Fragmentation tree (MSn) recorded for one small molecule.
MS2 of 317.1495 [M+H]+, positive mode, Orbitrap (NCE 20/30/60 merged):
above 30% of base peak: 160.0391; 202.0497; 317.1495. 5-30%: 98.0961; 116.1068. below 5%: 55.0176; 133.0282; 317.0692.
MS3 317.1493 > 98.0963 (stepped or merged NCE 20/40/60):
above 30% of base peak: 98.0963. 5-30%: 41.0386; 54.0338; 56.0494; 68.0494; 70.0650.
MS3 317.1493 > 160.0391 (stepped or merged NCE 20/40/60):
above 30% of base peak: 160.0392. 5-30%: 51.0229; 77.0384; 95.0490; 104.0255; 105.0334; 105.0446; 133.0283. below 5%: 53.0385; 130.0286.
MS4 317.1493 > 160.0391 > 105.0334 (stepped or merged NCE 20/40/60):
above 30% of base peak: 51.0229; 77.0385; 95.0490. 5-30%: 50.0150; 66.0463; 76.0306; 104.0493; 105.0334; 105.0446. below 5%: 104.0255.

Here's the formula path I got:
C17H21N2O4+ -(C11H9NO4)-> C6H12N+
C17H21N2O4+ -(C8H15NO2)-> C9H6NO2+ -(C2HNO)-> C7H5O+
{"formula": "C17H20N2O4", "smiles": "c1ccc2c(c1)C(=O)N(CCC(=O)N1CC(C)OC(C)C1)C2=O", "name": "2-[3-(2,6-Dimethyl-morpholin-4-yl)-3-oxo-propyl]-isoindole-1,3-dione"}
